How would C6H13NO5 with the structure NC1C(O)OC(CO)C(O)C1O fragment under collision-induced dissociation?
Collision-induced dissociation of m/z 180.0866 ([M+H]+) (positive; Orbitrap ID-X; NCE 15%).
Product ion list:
44.049:5[C2H6N+] 60.044:3[C2H6NO+] 72.044:100[C3H6NO+] 84.044:5[C4H6NO+] 85.028:2[C4H5O2+] 96.044:28[C5H6NO+] 98.060:7[C5H8NO+] 126.055:26[C6H8NO2+] 144.065:17[C6H10NO3+] 162.076:79[C6H12NO4+] 180.087:4[C6H14NO5+]
